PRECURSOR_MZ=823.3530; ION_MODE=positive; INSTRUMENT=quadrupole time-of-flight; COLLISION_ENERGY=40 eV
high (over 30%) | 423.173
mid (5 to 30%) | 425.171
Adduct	[2M+Na]+
Neutral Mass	400.1821
Formula	C22H28N2O3S
Precursor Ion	C44H56N4NaO6S2+
